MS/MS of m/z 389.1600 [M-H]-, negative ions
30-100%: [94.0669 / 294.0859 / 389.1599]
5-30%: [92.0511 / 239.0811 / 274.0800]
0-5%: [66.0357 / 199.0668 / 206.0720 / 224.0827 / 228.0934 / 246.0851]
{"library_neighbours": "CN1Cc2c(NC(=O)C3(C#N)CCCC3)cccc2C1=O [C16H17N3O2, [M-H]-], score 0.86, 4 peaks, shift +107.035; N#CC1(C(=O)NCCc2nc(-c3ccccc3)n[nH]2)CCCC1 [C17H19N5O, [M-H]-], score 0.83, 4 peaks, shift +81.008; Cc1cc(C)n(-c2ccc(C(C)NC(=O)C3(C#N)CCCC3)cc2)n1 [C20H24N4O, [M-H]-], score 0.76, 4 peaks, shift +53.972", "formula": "C20H21F3N4O", "precursor_ion": "C20H20F3N4O-", "fragments": "294.0859 C14H11F3N3O-; 239.0811 C12H10F3N2-; 92.0511 C6H6N-", "smiles": "Cc1cc(C)n(-c2ccc(CNC(=O)C3(C#N)CCCC3)c(C(F)(F)F)c2)n1", "name": "1-cyano-N-{[4-(3,5-dimethyl-1H-pyrazol-1-yl)-2-(trifluoromethyl)phenyl]methyl}cyclopentane-1-carboxamide", "instrument": "Bruker timsTOF Pro 2", "collision_energy": "stepped 20/40/60 eV", "ccs": "201.3"}
